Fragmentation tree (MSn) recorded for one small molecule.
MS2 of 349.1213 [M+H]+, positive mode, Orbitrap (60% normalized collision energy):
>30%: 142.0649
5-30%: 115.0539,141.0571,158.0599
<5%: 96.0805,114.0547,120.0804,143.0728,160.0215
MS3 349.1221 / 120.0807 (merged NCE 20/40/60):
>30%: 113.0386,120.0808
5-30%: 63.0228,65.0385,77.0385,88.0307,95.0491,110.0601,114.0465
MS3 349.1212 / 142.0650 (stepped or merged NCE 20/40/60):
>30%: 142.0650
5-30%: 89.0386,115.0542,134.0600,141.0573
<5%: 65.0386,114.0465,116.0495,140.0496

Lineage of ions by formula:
C17H21N2O4S+, minus C7H13NO4S gives C10H8N+
{"formula": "C17H20N2O4S", "smiles": "CCC1C(C(=O)O)CCN1S(=O)(=O)c1c(C)ccc2cccnc12"}
